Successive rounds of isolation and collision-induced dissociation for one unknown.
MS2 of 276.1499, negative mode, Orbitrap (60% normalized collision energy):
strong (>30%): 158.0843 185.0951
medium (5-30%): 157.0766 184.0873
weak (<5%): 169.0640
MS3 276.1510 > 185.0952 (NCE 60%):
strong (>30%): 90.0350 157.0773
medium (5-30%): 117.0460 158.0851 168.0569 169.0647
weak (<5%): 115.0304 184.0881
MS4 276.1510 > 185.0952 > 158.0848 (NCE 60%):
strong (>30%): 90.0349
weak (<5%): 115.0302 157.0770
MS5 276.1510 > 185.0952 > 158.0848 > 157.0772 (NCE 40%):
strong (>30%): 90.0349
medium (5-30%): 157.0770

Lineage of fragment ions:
C18H18N3- -(C7H7)-> C11H11N3- -(CHN)-> C10H10N2- -(H)-> C10H9N2-
- Determine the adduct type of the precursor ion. [M-H]-
- State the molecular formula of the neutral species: C18H19N3
- Output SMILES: Cc1nc(-c2cccc(NCc3ccccc3)c2)[nH]c1C
